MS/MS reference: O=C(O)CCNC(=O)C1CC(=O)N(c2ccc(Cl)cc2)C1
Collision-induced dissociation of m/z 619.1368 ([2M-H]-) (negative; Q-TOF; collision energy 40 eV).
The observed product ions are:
98.0245,0.26 [C4H4NO2-]
110.0245,0.23 [C5H4NO2-]
126.0122,0.07 [C6H5ClN-]
170.0459,0.40 [C7H8NO4-]
182.0456,0.82 [C8H8NO4-]
237.0434,0.09 [C11H10ClN2O2-]
309.0644,1.00 [C14H14ClN2O4-]
CCS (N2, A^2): 229.9
